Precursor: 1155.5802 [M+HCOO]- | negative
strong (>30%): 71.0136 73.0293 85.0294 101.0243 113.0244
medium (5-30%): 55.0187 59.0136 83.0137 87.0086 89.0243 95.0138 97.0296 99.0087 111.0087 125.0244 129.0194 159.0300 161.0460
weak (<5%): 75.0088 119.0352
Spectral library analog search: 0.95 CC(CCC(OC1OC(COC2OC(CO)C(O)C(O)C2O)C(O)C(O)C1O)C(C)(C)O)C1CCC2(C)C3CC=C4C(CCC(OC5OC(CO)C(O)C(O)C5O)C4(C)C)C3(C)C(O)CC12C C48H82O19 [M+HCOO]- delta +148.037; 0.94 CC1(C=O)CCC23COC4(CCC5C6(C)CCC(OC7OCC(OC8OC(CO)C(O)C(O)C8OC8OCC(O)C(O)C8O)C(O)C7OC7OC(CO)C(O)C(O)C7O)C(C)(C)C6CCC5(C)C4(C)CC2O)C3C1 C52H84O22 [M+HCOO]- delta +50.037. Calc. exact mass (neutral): 1110.5822. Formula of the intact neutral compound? C53H90O24. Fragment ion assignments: 101.0243 C4H5O3-; 85.0294 C4H5O2-; 71.0136 C3H3O2-. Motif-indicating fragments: 113.0244 = hexuronic-acid or hexose ring fragment, 59.0136 = acetate or sugar cross-ring ion. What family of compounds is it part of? Lipids and lipid-like molecules > Prenol lipids. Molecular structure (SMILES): CC(COC1OC(CO)C(O)C(O)C1O)C1CCC2(CCC3(C)C(CCC4C5(C)CCC(OC6OC(CO)C(O)C(O)C6OC6OCC(O)C(O)C6O)C(C)(COC6OC(CO)C(O)C(O)C6O)C5CCC43C)C2O)CO1. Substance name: Hosenkoside M. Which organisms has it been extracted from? Impatiens balsamina. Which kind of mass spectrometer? Orbitrap ID-X. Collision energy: merged NCE 15/20/60.
